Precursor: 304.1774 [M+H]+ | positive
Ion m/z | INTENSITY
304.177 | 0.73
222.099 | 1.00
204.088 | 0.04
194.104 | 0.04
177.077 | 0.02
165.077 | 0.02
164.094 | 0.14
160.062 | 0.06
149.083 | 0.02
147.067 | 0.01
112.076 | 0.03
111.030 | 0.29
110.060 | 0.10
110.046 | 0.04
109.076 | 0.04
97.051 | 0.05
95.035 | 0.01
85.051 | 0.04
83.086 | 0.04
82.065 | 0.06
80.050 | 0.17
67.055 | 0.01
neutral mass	303.1695
formula	C15H21N5O2
fragments	222.099 C9H12N5O2+, 111.030 C3H3N4O+, 80.050 C5H6N+
groups	amide; nitrile
smiles	N#CC1(C(=O)Nc2ncn(C3CCCCC3)n2)CCOCC1
instrument	Bruker timsTOF Pro 2
collision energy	20/40/60 eV combined
ccs	181.2
